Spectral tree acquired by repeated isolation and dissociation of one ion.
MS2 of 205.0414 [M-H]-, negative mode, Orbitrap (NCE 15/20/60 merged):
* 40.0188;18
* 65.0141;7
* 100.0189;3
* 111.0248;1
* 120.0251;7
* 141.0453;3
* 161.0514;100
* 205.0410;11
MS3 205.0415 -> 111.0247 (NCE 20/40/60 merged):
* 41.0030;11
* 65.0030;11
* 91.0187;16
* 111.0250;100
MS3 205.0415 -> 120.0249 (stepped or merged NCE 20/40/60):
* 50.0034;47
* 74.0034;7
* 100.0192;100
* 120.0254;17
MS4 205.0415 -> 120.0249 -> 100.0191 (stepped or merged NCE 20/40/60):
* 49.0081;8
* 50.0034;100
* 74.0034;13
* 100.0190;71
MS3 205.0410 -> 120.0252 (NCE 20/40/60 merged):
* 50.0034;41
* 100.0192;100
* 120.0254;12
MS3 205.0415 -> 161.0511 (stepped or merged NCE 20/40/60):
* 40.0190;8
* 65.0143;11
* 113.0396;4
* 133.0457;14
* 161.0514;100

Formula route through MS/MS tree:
C10H6FN2O2- -(CO2)-> C9H6FN2-
1. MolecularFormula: C10H7FN2O2
2. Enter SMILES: O=C(O)c1cc(-c2ccc(F)cc2)n[nH]1
3. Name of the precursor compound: 5-(4-fluorophenyl)-1H-pyrazole-3-carboxylic acid
